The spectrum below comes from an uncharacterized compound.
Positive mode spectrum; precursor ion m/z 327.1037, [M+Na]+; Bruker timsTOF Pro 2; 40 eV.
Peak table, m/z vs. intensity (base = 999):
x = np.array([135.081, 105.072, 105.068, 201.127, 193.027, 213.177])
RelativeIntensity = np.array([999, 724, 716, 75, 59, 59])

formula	C17H20O3S
smiles	COc1ccc(C)cc1CS(=O)(=O)CCc1ccccc1
name	1-methoxy-4-methyl-2-[(2-phenylethanesulfonyl)methyl]benzene
